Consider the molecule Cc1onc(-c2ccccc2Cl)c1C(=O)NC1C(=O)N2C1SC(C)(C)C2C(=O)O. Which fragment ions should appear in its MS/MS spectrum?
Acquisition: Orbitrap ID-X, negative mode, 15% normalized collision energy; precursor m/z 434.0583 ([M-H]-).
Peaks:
High [>30%]: 293.015. Mid [5-30%]: 390.067. Low [<5%]: 257.038.
